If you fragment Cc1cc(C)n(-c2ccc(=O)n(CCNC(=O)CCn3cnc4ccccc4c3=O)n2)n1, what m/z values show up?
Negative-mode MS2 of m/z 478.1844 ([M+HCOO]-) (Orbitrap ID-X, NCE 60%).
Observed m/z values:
[44.998,72], [133.076,9], [145.040,36], [189.077,100]
